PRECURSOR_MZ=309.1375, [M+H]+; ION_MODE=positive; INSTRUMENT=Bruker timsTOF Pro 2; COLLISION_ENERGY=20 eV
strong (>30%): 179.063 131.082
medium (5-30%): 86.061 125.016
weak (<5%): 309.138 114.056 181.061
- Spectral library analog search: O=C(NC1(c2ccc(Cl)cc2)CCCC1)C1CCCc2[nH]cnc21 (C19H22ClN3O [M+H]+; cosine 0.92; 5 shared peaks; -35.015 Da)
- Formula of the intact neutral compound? C16H21ClN2O2
- Marker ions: 125.016 = chlorobenzyl
- Output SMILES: O=C(NC1(c2ccc(Cl)cc2)CCCC1)C1CNCCO1
